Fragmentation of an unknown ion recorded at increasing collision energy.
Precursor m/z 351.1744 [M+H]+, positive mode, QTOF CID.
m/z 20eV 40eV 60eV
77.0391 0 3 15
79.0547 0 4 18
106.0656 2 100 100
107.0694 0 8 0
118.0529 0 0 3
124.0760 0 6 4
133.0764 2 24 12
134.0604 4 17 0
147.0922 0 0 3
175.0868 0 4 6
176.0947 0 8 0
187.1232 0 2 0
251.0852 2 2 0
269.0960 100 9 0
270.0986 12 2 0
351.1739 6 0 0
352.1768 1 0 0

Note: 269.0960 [C12H17N2O3S+] is the top peak at low CE, replaced by 106.0656 [C7H8N+] once the energy is high.
Formula	C18H26N2O3S
Smiles	CCc1ccnc(C(=O)N(C2CCCCC2)C2CCS(=O)(=O)C2)c1
Name	N-cyclohexyl-N-(1,1-dioxo-1lambda6-thiolan-3-yl)-4-ethylpyridine-2-carboxamide
